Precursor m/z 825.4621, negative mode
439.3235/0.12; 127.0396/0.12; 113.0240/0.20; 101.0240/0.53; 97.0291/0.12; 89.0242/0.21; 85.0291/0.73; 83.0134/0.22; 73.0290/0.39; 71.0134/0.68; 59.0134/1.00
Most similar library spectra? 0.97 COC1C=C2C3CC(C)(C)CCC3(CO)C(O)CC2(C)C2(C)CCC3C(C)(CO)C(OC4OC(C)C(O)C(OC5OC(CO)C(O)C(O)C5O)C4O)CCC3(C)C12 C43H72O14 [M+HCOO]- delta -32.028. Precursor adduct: [M+HCOO]-. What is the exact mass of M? 780.4660. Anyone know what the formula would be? C42H68O13. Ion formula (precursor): C43H69O15-. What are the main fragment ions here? 85.0291 C4H5O2-, 71.0134 C3H3O2-, 59.0134 C2H3O2-. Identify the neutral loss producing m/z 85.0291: C39H64O13. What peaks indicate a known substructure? 113.0240 = hexuronic-acid or hexose ring fragment, 59.0134 = acetate or sugar cross-ring ion. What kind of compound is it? Prenol lipids / Terpene glycosides. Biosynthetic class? Terpenoids / Triterpenoids. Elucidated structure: CC1OC(OC2CCC3(C)C(CCC4(C)C3C=CC35OCC6(CCC(C)(C)CC63)C(O)CC45C)C2(C)CO)C(O)C(OC2OC(CO)C(O)C(O)C2O)C1O. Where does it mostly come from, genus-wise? Bupleurum. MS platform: Orbitrap ID-X. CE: 60% (normalized).
